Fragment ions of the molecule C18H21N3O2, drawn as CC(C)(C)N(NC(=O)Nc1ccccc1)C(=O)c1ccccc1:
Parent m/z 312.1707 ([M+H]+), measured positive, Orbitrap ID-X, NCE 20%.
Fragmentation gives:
m/z 94.065:6 / 105.034:25 / 137.071:100 / 163.051:3
